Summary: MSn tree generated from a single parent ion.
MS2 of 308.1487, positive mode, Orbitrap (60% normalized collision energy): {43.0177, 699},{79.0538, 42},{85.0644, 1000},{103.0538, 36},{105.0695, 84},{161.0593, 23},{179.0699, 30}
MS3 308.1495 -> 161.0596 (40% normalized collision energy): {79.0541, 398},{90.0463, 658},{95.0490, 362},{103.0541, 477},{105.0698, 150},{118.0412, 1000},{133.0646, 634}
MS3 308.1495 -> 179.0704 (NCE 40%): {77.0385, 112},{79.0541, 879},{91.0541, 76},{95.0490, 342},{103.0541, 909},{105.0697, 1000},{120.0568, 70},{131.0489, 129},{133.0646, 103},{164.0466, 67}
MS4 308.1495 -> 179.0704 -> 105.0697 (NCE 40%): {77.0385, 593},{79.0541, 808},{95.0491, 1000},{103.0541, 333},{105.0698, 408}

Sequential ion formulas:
C16H22NO5+ -(C6H13NO3)-> C10H9O2+
C16H22NO5+ -(C6H11NO2)-> C10H11O3+ -(C2H2O3)-> C8H9+
1. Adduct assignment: [M+H]+
2. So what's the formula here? C16H21NO5
3. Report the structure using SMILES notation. C1CCOC1(C)C(=O)NCCc1ccc(C(=O)O)cc1OC
4. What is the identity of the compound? 3-methoxy-4-{2-[(2-methyloxolan-2-yl)formamido]ethyl}benzoic acid
